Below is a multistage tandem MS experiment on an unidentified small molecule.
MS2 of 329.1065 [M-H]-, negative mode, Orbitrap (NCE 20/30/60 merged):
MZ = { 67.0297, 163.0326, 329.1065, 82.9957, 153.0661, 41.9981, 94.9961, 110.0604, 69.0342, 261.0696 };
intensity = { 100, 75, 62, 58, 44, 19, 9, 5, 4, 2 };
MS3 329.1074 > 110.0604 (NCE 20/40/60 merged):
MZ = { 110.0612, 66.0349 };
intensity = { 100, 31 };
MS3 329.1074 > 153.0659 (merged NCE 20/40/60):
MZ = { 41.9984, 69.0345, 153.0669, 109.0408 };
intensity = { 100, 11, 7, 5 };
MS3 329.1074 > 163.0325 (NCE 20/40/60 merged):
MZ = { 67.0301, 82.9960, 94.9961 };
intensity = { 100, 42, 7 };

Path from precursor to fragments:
C16H17N4O2S- -(C10H9N3OS)-> C6H8NO-
C16H17N4O2S- -(C9H8N2S)-> C7H9N2O2-
C16H17N4O2S- -(C8H10N2O2)-> C8H7N2S-
1. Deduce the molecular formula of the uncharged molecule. C16H18N4O2S
2. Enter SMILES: Cc1noc(C)c1CC(=O)NCC(c1cccs1)n1cccn1
